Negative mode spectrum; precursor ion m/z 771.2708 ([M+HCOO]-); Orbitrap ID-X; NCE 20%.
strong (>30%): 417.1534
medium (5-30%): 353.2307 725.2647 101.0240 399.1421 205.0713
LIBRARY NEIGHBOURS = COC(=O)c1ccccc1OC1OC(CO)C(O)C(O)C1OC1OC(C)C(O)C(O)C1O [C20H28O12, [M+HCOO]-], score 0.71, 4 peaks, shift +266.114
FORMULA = C34H46O17
FRAGMENTS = 725.2647 C34H45O17-; 417.1534 C22H25O8-; 399.1421 C22H23O7-; 205.0713 C8H13O6-; 101.0240 C4H5O3-
CLASS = Lignans, neolignans and related compounds > Lignan glycosides
GROUPS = phenol, alcohol, methoxy, glycoside, benzene ring
SMILES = COc1cc(C2OCC3C(c4cc(OC)c(OC5OC(CO)C(O)C(O)C5OC5OC(C)C(O)C(O)C5O)c(OC)c4)OCC23)cc(OC)c1O
